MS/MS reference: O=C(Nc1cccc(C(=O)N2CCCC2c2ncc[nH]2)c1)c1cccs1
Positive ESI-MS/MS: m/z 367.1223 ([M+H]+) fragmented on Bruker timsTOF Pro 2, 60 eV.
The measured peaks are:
'81.045','0.06'|'106.053','0.22'|'110.991','1.00'|'119.061','0.09'|'121.077','0.48'|'169.052','0.08'|'170.060','0.07'|'174.038','0.05'|'184.023','0.11'|'202.031','0.06'|'230.028','0.07'
